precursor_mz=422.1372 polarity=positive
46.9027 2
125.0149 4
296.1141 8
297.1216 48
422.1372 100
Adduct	[M+H]+
Formula	C22H20ClN5O2
Fragments	297.1216 C15H15N5O2+; 296.1141 C15H14N5O2+; 125.0149 C7H6Cl+
Smiles	c1ccc(Cl)c(Cn2c(N3CCc4ccccc4C3)nc3c2c(=O)[nH]c(=O)n3C)c1
Instrument	Orbitrap ID-X
Collision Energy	NCE 20%
